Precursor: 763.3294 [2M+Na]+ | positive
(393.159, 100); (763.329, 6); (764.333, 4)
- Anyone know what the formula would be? C21H23FN2O3
- Top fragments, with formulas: 393.159 C21H23FN2NaO3+
- Instrument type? Bruker timsTOF Pro 2
- Collision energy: 20 eV
- Collision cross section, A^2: 284.0
